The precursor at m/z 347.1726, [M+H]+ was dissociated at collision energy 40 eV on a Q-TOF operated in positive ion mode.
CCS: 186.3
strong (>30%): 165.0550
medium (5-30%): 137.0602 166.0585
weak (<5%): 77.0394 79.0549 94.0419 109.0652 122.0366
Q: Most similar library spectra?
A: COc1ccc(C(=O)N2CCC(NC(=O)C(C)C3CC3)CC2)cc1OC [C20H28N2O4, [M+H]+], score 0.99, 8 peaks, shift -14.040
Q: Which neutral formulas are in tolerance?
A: C17H22N4O4 (+3.5 ppm), C18H23FN4S (+7.4 ppm), C11H27FN4O5S (-9.5 ppm); 54 CHNOPSFCl formulas within 10 ppm
Q: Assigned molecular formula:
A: C17H22N4O4
Q: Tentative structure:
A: COc1ccc(C(=O)N(C)CC2OCCC2c2ncn[nH]2)cc1OC
